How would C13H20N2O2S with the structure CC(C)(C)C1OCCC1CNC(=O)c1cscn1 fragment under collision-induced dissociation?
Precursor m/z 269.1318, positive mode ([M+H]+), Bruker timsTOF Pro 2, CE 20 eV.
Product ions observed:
strong (>30%): 141.0121 [C5H5N2OS+]
medium (5-30%): 111.9854 [C4H2NOS+] 123.1173 [C9H15+] 129.0122 [C4H5N2OS+] 251.1220 [C13H19N2OS+] 269.1329 [C13H21N2O2S+]
weak (<5%): 81.0701 [C6H9+] 97.1014 [C7H13+] 141.1278 [C9H17O+]
CCS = 159.7
